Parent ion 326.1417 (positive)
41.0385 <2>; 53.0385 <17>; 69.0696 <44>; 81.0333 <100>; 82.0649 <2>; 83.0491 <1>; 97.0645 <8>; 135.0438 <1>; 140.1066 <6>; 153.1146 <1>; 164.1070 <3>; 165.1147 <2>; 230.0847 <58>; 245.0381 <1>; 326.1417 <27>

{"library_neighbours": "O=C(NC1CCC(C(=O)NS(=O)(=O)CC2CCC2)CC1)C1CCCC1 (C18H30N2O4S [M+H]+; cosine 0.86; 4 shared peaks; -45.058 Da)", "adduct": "[M+H]+", "candidate_formulas": "C11H21ClF5N3 (0.0 ppm), C16H23NO4S (-1.1 ppm), C17H16FN5O (+1.6 ppm), C15H21FN3O2P (-3.4 ppm), C13H24FNO5S (-4.6 ppm); 18 CHNOPSFCl formulas within 5 ppm", "formula": "C16H23NO4S", "smiles": "O=C(C1CCCC1)N1CCC(S(=O)(=O)Cc2ccco2)CC1", "instrument": "Orbitrap ID-X, MSn scans merged into one pseudo-MS2", "collision_energy": "merged NCE 20/30/40/60"}
